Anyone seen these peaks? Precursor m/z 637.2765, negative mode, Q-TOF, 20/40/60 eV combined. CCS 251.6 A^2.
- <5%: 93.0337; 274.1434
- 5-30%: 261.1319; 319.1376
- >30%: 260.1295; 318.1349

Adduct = [2M-H]-
Neutral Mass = 319.1420
Formula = C17H21NO5
Rdbe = 8
Groups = carboxylic acid, amide, benzene ring
Smiles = CC1(NC(=O)c2ccc(OCC(=O)O)cc2)CCOC1C1CC1
